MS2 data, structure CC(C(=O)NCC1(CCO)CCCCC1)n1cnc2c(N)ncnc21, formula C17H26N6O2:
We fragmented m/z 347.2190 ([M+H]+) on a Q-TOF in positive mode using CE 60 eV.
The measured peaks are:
	79.054[54] C6H7+
	81.071[182] C6H9+
	94.041[36]
	95.086[78] C7H11+
	119.036[256] C5H3N4+
	135.067[49]
	136.062[1000] C5H6N5+
	145.052[99] C7H5N4+
	148.062[36] C6H6N5+
	162.078[369] C7H8N5+
CCS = 192.4
